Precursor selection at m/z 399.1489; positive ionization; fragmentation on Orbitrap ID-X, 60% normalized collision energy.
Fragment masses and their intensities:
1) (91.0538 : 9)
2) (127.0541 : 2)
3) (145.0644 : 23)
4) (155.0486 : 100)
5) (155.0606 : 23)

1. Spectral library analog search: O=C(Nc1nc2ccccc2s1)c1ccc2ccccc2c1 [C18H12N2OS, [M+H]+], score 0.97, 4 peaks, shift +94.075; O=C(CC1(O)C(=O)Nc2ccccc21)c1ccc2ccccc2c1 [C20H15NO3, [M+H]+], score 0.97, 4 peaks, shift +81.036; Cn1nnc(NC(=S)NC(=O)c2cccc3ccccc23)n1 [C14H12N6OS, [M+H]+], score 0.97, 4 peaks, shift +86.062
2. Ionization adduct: [M+H]+
3. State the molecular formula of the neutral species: C20H22N4O3S
4. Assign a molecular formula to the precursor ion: C20H23N4O3S+
5. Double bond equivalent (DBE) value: 12
6. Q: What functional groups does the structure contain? amide, sulfonamide, benzene ring, imidazole
7. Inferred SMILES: Cn1cnc(S(=O)(=O)N2CCCN(C(=O)c3cccc4ccccc34)CC2)c1
